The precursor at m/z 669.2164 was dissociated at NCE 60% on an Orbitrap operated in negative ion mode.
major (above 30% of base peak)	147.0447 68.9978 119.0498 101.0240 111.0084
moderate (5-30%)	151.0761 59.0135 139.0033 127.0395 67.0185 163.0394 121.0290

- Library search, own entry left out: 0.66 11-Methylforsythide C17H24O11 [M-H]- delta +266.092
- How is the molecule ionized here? [M-H]-
- Give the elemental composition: C34H38O14
- Which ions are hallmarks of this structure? 59.0135 = acetate or sugar cross-ring ion
- What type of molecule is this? Lipids and lipid-like molecules > Prenol lipids > Terpene glycosides
- Functional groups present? ester; phenol; alcohol; methoxy; glycoside; benzene ring
- Canonical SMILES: COC(=O)C1=COC(OC2OC(CO)C(O)C(O)C2O)C(=CCOC(=O)C=Cc2ccccc2)C1CC(=O)OCCc1ccc(O)cc1
